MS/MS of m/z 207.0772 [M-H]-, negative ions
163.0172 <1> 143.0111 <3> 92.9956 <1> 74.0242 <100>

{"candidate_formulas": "C8H14F2N2S (-0.5 ppm), C10H12N2O3 (-1.5 ppm), C5H13ClN6O (+2.6 ppm)", "formula": "C10H12N2O3", "fragments": "74.0242 C2H4NO2-", "rdbe": "6", "smiles": "C(=O)(O)CNC(=O)Nc1cccc(C)c1", "instrument": "Orbitrap ID-X, MSn scans merged into one pseudo-MS2", "collision_energy": "stepped or merged NCE 15/20/40/60"}
